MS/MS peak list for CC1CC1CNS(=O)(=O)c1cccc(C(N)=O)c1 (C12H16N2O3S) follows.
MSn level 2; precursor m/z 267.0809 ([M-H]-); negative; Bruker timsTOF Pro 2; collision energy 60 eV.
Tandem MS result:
Large (> 30 %): 63.9630 [O2S-],64.9707 [HO2S-]
Medium (5–30 %): 92.0505 [C6H6N-]
Small (≤ 5 %): 92.0530 [C3H10NS-],93.0351,120.0449 [C7H6NO-]
CCS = 163.6
